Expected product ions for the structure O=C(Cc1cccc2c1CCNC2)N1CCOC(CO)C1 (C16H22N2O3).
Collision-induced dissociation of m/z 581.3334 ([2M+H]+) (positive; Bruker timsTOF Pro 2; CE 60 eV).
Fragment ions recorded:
88.075	8
116.072	37
117.071	14
118.087	100
129.070	78
131.085	12
146.098	26
157.063	9
174.091	26
262.145	10
274.143	27
291.170	93
